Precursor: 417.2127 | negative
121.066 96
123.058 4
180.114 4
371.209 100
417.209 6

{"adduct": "[M+HCOO]-", "formula": "C20H28N4O3", "fragments": "371.209 C20H27N4O3-, 180.114 C9H14N3O-, 123.058 C6H7N2O-, 121.066 C8H9O-", "neutral_losses": "CH2O2 (formic acid from the adduct) to 371.209", "smiles": "Cc1cc(C)cc(OCCNC(=O)N2CCOC(C)(c3cnn(C)c3)C2)c1", "instrument": "Bruker timsTOF Pro 2", "collision_energy": "20 eV", "ccs": "204.8"}
